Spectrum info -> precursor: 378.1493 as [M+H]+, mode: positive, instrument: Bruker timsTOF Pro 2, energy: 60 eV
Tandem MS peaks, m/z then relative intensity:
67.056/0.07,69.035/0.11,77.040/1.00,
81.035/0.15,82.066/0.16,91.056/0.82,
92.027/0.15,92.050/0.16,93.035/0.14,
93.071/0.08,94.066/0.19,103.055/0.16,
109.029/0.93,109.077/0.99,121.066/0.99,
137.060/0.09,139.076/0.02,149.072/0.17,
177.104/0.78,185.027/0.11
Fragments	121.066 C8H9O+, 109.077 C6H9N2+, 77.040 C6H5+
Diagnostic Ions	77.040 = phenyl
Formula	C18H23N3O4S
Rdbe	9
Name	N-[1-(5-cyclopropyl-1,2,4-oxadiazol-3-yl)cyclopentyl]-4-ethoxybenzene-1-sulfonamide
Smiles	CCOc1ccc(S(=O)(=O)NC2(c3noc(C4CC4)n3)CCCC2)cc1
